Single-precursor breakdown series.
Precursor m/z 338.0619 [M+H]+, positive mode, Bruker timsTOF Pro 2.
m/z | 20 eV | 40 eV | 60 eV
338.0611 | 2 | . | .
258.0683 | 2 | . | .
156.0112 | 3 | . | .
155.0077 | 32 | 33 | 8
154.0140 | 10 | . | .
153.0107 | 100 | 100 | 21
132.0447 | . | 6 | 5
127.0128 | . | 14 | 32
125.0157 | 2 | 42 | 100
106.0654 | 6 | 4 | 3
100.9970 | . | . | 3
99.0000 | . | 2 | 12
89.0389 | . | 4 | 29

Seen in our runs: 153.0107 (C8H6ClO+) tops the low-energy scan, 125.0157 (C7H6Cl+) tops the high-energy scan.
Top-ranked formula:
C16H16ClNO3S
Tentative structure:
Cc1cc(C(=O)Nc2ccccc2CS(C)(=O)=O)ccc1Cl
